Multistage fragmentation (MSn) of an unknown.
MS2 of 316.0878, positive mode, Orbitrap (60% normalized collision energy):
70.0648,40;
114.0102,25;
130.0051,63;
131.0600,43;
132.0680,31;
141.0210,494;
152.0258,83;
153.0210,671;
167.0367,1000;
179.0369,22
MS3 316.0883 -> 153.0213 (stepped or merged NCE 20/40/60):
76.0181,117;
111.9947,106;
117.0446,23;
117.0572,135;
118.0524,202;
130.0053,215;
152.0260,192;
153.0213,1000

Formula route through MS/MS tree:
C13H19ClN3O2S+ -(C6H13NO2S)-> C7H6ClN2+
ADDUCT: [M+H]+
FORMULA: C13H18ClN3O2S
SMILES: CN(CC1CN(c2ccc(Cl)cn2)C1)S(=O)(=O)C1CC1
NAME: N-{[1-(5-chloropyridin-2-yl)azetidin-3-yl]methyl}-N-methylcyclopropanesulfonamide
